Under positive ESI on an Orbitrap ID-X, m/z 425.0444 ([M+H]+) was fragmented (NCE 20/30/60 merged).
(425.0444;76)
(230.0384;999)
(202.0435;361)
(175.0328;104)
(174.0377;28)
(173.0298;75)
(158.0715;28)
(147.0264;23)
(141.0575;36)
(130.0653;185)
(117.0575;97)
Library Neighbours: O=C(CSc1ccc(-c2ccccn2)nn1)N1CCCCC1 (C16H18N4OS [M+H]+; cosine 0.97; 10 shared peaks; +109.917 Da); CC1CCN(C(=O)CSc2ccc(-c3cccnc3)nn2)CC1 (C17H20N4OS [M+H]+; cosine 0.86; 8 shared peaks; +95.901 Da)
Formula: C18H12ClF3N4OS
Smiles: n1nc(-c2ccccn2)ccc1SCC(=O)Nc1cc(C(F)(F)F)ccc1Cl
